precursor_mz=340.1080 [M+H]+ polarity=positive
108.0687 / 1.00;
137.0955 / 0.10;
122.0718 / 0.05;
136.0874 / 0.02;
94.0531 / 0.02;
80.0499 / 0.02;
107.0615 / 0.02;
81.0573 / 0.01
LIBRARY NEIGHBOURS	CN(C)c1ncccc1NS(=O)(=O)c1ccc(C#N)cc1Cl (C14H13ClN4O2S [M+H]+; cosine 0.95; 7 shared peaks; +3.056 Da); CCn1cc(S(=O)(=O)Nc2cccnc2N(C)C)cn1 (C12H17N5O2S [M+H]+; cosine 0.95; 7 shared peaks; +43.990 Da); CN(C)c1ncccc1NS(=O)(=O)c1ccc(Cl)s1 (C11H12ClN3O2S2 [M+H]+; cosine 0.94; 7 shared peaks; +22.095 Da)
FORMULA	C13H17N5O4S
FRAGMENTS	122.0718 C6H8N3+; 108.0687 C6H8N2+
SMILES	CN(C)c1ncccc1NS(=O)(=O)c1cn(C)c(=O)n(C)c1=O
INSTRUMENT	Bruker timsTOF Pro 2
COLLISION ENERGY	40 eV
CCS	169.3
